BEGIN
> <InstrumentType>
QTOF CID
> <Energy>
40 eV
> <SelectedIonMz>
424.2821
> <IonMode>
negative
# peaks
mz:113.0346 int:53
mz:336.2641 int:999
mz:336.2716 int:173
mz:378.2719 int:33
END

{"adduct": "[M+HCOO]-", "candidate_formulas": "C21H37N3O3 (+1.1 ppm), C20H42ClNO3 (-3.8 ppm), C15H38N7O2P (+3.8 ppm), C18H41N3O3S (-7.8 ppm), C26H37NO (-9.5 ppm); 18 CHNOPSFCl formulas within 10 ppm", "formula": "C21H37N3O3", "fragments": "336.2641 C19H34N3O2-; 113.0346 C4H5N2O2-", "smiles": "CC(=O)N(C)CC(=O)NCC1CCC(CNC(=O)C2CCC(C)CC2)CC1"}
